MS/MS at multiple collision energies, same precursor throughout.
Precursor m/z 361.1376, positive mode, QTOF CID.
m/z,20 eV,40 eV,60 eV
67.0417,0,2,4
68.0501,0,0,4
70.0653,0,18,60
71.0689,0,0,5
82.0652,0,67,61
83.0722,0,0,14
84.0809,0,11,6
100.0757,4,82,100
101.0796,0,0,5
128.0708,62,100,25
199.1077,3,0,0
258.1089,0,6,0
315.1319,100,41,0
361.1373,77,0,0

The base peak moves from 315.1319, C15H18F3N2O2+, at the lowest energy to 100.0757, C5H10NO+, at the highest.
- Ionized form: [M+H]+
- Key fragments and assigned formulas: 315.1319 C15H18F3N2O2+, 128.0708 C6H10NO2+, 100.0757 C5H10NO+, 84.0809 C5H10N+, 82.0652 C5H8N+, 70.0653 C4H8N+
- Proposed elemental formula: C16H19F3N2O4
- SMILES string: O=C(CN1CCCC1C(=O)O)NCCOc1ccc(C(F)(F)F)cc1
- Identify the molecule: (2R)-1-[({2-[4-(trifluoromethyl)phenoxy]ethyl}carbamoyl)methyl]pyrrolidine-2-carboxylic acid
